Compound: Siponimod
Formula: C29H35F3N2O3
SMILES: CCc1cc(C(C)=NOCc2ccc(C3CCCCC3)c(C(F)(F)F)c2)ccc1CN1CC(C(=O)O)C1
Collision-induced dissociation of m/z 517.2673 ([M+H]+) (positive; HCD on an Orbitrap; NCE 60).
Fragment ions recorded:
strong (30-100%): 159.0418 [C8H6F3+]
medium (5-30%): 81.0699 [C6H9+]; 146.0602; 160.1123 [C11H14N+]; 173.0576 [C9H8F3+]
weak (0-5%): 69.0699 [C5H9+]; 119.0857 [C9H11+]; 178.1231 [C11H16NO+]
